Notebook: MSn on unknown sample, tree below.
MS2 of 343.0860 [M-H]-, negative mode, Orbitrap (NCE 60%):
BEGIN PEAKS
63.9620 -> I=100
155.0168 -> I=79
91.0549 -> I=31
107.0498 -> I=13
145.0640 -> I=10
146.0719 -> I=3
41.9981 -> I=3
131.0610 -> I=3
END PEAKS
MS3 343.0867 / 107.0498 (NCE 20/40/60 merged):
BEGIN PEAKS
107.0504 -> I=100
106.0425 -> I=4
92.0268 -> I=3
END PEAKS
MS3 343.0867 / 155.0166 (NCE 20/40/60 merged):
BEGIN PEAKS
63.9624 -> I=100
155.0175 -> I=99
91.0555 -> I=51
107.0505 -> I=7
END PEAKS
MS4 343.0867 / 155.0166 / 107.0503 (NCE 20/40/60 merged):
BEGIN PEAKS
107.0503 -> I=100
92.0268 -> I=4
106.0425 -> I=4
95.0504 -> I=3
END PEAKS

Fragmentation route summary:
C16H15N4O3S-, minus C9H8N4O gives C7H7O2S-, minus OS gives C7H7O-
Formula: C16H16N4O3S
Smiles: Cc1ccc(S(=O)(=O)Nc2cccc(-n3cn[nH]c3=O)c2C)cc1
